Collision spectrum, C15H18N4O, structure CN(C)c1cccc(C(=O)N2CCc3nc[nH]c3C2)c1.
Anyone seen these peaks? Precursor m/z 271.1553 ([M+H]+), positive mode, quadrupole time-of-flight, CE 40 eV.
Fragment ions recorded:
strong (>30%): 80.050 [C5H6N+] 107.061 [C6H7N2+] 120.081 [C8H10N+] 122.097 [C8H12N+] 148.076 [C9H10NO+]
medium (5-30%): 95.061 [C5H7N2+] 105.058 [C7H7N+] 107.073 [C7H9N+]
